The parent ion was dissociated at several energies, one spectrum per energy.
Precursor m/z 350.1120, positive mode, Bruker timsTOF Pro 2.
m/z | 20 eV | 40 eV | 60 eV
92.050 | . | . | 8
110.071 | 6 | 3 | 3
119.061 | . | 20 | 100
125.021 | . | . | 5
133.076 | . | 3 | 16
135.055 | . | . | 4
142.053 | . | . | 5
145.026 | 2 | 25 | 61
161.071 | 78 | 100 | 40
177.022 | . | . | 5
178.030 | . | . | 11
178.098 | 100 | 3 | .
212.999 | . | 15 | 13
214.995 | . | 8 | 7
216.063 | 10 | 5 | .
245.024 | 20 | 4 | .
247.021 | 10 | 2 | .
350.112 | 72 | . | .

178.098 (C9H12N3O+) is most intense at low collision energy but is overtaken by 119.061 (C7H7N2+) at high collision energy.
1. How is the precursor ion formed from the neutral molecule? [M+H]+
2. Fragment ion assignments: 178.098 C9H12N3O+, 161.071 C9H9N2O+, 145.026 C7H4F3+, 133.076 C8H9N2+, 119.061 C7H7N2+
3. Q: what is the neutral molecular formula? C17H14F3N3O2
4. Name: N-[2-(2-oxo-2,3-dihydro-1H-1,3-benzodiazol-1-yl)ethyl]-2-(2,4,5-trifluorophenyl)acetamide
5. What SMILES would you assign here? O=C(Cc1cc(F)c(F)cc1F)NCCn1c(=O)[nH]c2ccccc21
